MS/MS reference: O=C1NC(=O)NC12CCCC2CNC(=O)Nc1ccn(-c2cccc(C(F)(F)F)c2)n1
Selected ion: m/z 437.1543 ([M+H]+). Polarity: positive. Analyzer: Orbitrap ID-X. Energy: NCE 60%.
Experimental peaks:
strong (>30%): 139.0865 [C7H11N2O+] 228.0744 [C10H9F3N3+]
medium (5-30%): 96.0806 [C6H10N+] 132.0681 166.0463 181.0571 186.0525 188.0619 [C10H7FN3+] 201.0635 208.0681 [C10H8F2N3+] 211.0479 [C10H6F3N2+] 254.0537 [C11H7F3N3O+]
weak (<5%): 57.0446 [C2H5N2+] 82.0650 [C5H8N+] 172.0370 174.0524
